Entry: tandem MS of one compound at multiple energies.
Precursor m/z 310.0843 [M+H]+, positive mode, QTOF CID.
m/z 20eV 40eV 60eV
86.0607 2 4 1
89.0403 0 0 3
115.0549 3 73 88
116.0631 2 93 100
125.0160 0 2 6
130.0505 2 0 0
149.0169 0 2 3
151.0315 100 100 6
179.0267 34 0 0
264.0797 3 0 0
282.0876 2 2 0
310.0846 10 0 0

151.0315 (C9H8Cl+) rules the low-energy spectrum, and 116.0631 (C9H8+) rules the high-energy one.
FRAGMENTS: 179.0267 C10H8ClO+, 151.0315 C9H8Cl+, 116.0631 C9H8+, 115.0549 C9H7+
FORMULA: C15H16ClNO4
SMILES: O=C(O)C1CN(C(=O)C2(c3ccc(Cl)cc3)CC2)CCO1
